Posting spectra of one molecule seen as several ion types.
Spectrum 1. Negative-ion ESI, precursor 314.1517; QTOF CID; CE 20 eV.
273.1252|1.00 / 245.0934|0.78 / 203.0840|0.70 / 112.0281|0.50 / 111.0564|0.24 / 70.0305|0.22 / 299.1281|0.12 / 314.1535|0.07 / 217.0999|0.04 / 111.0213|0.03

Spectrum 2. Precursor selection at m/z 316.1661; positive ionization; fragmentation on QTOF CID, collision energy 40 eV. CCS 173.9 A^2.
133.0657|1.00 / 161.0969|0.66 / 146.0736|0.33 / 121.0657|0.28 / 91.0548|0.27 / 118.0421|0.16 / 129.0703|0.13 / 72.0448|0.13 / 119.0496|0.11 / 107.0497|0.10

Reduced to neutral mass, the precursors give 315.1590 from 314.1517 as [M-H]-, 315.1588 from 316.1661 as [M+H]+.
formula	C17H21N3O3
fragments	from the [M-H]- precursor, 299.1281 C16H17N3O3-, 273.1252 C15H17N2O3-, 217.0999 C12H13N2O2-, 203.0840 C11H11N2O2-, 111.0564 C5H7N2O-
smiles	COc1cccc(C2(NC(=O)Nc3c(C)noc3C)CCC2)c1
name	1-(3,5-dimethyl-1,2-oxazol-4-yl)-3-[1-(3-methoxyphenyl)cyclobutyl]urea
